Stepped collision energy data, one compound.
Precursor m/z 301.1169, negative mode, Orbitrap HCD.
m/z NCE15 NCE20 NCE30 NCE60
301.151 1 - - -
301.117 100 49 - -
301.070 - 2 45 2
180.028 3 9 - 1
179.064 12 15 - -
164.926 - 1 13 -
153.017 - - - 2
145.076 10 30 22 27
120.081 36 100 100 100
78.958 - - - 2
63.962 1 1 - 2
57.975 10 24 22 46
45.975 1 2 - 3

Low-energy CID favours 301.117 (C17H18FN2S-), whereas high-energy CID favours 120.081 (C8H10N-).
{"adduct": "[M-H]-", "formula": "C17H19FN2S", "smiles": "Cc1ccc(C)c(NC(=S)NCCc2ccc(F)cc2)c1"}
